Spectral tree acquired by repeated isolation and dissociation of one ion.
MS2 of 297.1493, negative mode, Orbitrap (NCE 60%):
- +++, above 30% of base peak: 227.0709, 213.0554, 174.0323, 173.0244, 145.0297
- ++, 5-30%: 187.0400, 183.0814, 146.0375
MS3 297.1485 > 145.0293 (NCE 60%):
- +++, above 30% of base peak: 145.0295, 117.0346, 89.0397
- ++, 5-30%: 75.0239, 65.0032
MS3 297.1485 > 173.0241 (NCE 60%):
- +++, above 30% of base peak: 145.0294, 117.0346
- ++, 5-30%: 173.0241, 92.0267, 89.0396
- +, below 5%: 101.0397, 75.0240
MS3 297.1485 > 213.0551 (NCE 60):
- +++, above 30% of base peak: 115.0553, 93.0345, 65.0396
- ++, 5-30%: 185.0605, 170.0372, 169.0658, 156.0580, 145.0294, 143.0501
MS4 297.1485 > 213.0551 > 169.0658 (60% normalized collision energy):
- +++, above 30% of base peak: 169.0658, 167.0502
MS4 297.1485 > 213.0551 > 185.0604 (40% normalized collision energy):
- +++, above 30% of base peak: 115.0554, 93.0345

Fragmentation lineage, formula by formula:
C19H21O3- -(C10H16O)-> C9H5O2-
C19H21O3- -(C9H16)-> C10H5O3-
C19H21O3- -(C6H12)-> C13H9O3- -(CO2)-> C12H9O-
C19H21O3- -(C6H12)-> C13H9O3- -(CO)-> C12H9O2-
ADDUCT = [M-H]-
FORMULA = C19H22O3
NP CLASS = Shikimates and Phenylpropanoids; Coumarins
NAME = 8-geranylumbelliferone
SMILES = CC(C)=CCCC(C)=CCc1c(O)ccc2ccc(=O)oc12
REPORTED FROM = Atalantia buxifolia, Boronia lanceolata and 1 more
